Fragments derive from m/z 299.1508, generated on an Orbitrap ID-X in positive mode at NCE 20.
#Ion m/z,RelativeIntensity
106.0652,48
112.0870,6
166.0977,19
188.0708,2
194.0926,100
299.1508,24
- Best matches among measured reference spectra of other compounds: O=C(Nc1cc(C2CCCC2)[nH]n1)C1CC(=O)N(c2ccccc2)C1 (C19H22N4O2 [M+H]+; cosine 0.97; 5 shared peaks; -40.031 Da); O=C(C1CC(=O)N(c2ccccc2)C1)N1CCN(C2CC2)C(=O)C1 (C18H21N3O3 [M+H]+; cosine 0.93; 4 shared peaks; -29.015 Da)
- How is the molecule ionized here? [M+H]+
- Anyone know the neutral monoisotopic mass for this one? 298.1430
- Suggest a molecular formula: C16H18N4O2
- Structure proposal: Cc1n[nH]c(C)c1NC(=O)C1CC(=O)N(c2ccccc2)C1
